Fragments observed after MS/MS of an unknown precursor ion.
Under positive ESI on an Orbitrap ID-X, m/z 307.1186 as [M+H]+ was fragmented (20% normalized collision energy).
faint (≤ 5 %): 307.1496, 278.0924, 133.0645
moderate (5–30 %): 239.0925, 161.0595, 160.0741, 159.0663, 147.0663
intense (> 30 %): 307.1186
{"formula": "C17H14N4O2", "smiles": "c12cnccc1c(NCC(c1ccco1)c1ccco1)ncn2"}
